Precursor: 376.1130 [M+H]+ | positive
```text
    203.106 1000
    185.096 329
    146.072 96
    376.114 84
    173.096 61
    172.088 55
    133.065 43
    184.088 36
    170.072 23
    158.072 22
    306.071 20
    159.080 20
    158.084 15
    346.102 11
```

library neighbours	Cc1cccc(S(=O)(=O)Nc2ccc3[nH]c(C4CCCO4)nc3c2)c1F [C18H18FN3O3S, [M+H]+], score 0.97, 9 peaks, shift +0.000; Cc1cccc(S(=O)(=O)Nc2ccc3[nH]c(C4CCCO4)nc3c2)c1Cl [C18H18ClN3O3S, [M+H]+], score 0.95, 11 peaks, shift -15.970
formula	C18H18FN3O3S
rdbe	11
smiles	Cc1cccc(F)c1S(=O)(=O)Nc1ccc2[nH]c(C3CCCO3)nc2c1
instrument	Bruker timsTOF Pro 2
collision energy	40 eV
ccs	192.9
